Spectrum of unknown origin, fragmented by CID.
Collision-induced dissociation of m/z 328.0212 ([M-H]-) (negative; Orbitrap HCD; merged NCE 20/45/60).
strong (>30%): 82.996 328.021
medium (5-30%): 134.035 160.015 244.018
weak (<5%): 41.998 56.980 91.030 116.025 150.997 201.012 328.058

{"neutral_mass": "329.0293", "formula": "C15H11N3O2S2", "rdbe": "12", "smiles": "s1cccc1C(=O)Nc1cccc(NC(=O)c2cccs2)n1"}
